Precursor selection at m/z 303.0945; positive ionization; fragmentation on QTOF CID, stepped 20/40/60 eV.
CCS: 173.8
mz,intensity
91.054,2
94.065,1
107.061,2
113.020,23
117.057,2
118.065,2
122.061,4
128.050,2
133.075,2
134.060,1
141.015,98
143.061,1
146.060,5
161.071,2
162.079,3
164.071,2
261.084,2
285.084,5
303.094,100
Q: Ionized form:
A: [M+H]+
Q: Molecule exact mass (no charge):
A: 302.0867
Q: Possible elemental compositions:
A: C16H12F2N2O2 (+1.8 ppm), C8H19N2O8P (-2.2 ppm), C9H23N2O3PS2 (-5.1 ppm); 53 CHNOPSFCl formulas within 10 ppm
Q: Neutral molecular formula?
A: C16H12F2N2O2
Q: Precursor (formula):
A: C16H13F2N2O2+
Q: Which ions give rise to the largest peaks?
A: 285.084 C16H11F2N2O+; 146.060 C9H8NO+; 141.015 C7H3F2O+; 113.020 C6H3F2+
Q: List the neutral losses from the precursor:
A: H2O (water) to 285.084
Q: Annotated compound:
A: 2,4-difluoro-N-(2-oxo-1,2,3,4-tetrahydroquinolin-6-yl)benzamide
Q: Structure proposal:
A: O=C1CCc2cc(NC(=O)c3ccc(F)cc3F)ccc2N1
